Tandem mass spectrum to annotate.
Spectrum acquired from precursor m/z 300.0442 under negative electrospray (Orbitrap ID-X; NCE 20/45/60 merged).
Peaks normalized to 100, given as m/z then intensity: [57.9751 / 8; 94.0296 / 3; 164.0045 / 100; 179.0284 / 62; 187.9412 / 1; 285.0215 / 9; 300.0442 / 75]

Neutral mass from [M-H]-: 300.0442 + 1.0073 = 301.0515 Da.
5 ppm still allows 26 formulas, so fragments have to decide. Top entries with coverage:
C10H15F3NO2PS +0.5 ppm, 99%
C9H12ClN7OS +0.7 ppm, 99%
C8H12N7O2PS +1.3 ppm, 99%
C14H11N3O3S -2.1 ppm, 99%
Equal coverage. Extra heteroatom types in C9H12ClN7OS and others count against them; C14H11N3O3S stands (-2.1 ppm, RDBE 11).
Fragment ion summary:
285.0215 C13H7N3O3S-, loss of a methyl radical (CH3)
179.0284 C8H7N2OS-, loss of C6H3NO2
164.0045 C7H4N2OS-, loss of C7H6NO2
These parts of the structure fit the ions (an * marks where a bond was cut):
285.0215 *Oc1ccc2nc(Nc3ncccc3C(=O)O)sc2c1
179.0284 *Nc1nc2ccc(OC)cc2s1
164.0045 *Nc1nc2ccc(O*)cc2s1
Record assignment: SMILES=COc1ccc2nc(Nc3ncccc3C(=O)O)sc2c1; formula=C14H11N3O3S
